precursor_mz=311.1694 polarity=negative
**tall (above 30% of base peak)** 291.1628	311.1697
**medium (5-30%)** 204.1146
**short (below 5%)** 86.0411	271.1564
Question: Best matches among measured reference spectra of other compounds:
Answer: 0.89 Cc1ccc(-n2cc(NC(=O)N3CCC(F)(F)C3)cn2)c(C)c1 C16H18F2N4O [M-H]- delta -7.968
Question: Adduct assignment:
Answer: [M-H]-
Question: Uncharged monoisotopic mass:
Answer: 312.1762
Question: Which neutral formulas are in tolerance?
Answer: C15H22F2N4O (+1.6 ppm), C9H24N6O6 (+3.0 ppm), C14H24N4O4 (-9.9 ppm); 24 CHNOPSFCl formulas within 10 ppm
Question: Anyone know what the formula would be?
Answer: C15H22F2N4O
Question: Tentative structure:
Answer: Cn1cc(NC(=O)N2CCC(F)(F)C2)c(C2CCCCC2)n1
Question: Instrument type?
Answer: Bruker timsTOF Pro 2
Question: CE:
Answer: 20 eV
Question: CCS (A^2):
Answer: 178.7
